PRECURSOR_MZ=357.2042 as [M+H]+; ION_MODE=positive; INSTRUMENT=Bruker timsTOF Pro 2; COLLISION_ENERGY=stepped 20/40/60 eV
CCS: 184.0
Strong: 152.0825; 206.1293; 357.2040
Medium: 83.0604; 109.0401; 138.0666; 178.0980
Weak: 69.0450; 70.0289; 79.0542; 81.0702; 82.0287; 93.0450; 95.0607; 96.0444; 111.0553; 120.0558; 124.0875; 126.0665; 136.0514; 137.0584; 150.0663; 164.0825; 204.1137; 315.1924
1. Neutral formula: C18H24N6O2
2. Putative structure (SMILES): COc1ccnc(N2CCCC(N(Cc3cncnc3)C(C)=O)CC2)n1
3. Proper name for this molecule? N-[1-(4-methoxypyrimidin-2-yl)azepan-4-yl]-N-[(pyrimidin-5-yl)methyl]acetamide
